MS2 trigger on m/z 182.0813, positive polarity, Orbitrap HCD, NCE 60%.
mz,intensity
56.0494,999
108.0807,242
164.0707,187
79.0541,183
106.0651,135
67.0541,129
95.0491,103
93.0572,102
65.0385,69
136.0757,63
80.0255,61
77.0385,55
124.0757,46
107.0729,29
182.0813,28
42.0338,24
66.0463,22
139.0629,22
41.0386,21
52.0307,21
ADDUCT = [M+H]+
NEUTRAL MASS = 181.0739
PRECURSOR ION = C9H12NO3+
FRAGMENTS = 164.0707 C9H10NO2+; 136.0757 C8H10NO+; 124.0757 C7H10NO+; 108.0807 C7H10N+; 106.0651 C7H8N+; 93.0572 C6H7N+
NEUTRAL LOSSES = H2O (water) to 164.0707, CH2O2 (formic acid (or H2O + CO)) to 136.0757
FORMULA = C9H11NO3
RDBE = 5
GROUPS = carboxylic acid; pyridine
SMILES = Cc1cc(C)n(C)c(=O)c1C(=O)O
